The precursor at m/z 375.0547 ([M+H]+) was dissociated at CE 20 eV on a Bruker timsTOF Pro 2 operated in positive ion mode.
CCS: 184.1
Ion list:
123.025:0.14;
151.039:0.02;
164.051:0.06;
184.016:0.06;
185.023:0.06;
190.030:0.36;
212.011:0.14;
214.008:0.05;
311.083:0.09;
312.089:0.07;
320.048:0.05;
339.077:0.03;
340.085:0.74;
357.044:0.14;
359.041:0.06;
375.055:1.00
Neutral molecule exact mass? 374.0470
Precursor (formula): C18H13ClFN2O4+
Main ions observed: 357.044 C18H11ClFN2O3+, 340.085 C18H13FN2O4+, 190.030 C10H5FNO2+
Fragment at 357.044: C18H11ClFN2O3+
What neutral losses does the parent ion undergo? H2O (water) to 357.044; Cl (a chlorine radical) to 340.085
Molecular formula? C18H12ClFN2O4
double_bond_equivalents: 13
Detected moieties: amide, benzene ring, aryl fluoride, aryl chloride
Structural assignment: c1ccc(-c2cc(C(=O)Nc3cc4c(cc3Cl)OCCO4)no2)c(F)c1
Structure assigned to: N-(7-chloro-2,3-dihydro-1,4-benzodioxin-6-yl)-5-(2-fluorophenyl)-1,2-oxazole-3-carboxamide
